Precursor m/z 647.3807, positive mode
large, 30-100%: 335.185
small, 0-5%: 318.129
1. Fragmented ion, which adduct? [2M+Na]+
2. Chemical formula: C18H24N4O
3. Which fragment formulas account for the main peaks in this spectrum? 335.185 C18H24N4NaO+
4. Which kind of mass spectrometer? Bruker timsTOF Pro 2
5. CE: 60 eV
6. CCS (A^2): 248.2
